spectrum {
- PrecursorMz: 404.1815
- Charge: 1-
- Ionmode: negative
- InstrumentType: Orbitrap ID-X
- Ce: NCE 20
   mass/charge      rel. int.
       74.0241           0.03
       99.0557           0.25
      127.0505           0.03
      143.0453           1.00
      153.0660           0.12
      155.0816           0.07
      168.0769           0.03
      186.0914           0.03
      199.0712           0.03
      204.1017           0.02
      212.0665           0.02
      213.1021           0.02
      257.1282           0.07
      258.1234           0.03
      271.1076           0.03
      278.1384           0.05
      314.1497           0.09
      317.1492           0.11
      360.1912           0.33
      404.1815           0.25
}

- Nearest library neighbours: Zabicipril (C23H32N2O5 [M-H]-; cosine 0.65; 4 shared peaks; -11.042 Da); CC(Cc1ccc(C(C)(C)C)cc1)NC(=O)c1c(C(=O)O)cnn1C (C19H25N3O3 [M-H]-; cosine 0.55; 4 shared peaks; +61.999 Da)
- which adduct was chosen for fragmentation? [M-H]-
- Mass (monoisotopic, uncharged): 405.1900
- Formulas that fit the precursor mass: C29H24FN (-1.2 ppm), C13H32FN5O4S2 (+2.0 ppm), C20H27N3O6 (-3.0 ppm), C24H27N3OS (+3.2 ppm); 49 CHNOPSFCl formulas within 5 ppm
- Formula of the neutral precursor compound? C20H27N3O6
- Calculated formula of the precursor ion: C20H26N3O6-
- What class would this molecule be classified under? Carboxylic acids and derivatives / Amino acids, peptides, and analogues
- In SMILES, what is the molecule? CCOC(=O)C(CCc1ccccc1)NC(C)C(=O)N1C(=O)N(C)CC1C(=O)O
- Name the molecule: imidapril
